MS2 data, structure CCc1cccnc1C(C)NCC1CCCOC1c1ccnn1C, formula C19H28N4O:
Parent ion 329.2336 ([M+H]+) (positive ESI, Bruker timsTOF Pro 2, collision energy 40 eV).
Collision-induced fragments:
strong (>30%): 134.097
medium (5-30%): 118.066 163.124 167.118
weak (<5%): 119.073
